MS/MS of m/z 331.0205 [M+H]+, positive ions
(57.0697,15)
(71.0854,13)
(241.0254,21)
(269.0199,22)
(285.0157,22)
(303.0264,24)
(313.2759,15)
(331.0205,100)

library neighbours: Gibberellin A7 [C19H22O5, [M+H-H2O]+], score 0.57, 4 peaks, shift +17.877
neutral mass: 330.0124
formula: C14H6N2O8
fragments: 303.0264 C13H7N2O7+; 285.0157 C13H5N2O6+; 269.0199 C13H5N2O5+
neutral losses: CO (carbon monoxide) to 303.0264; CH2O2 (formic acid (or H2O + CO)) to 285.0157
np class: Alkaloids; Nicotinic acid alkaloids
smiles: OC(=O)c1cc2c([nH]1)-c1c(C(=O)O)cc(C(=O)O)nc1C(=O)C2=O
name: pyrroloquinoline quinone
main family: Theonellidae
instrument: Orbitrap ID-X
collision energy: NCE 20%
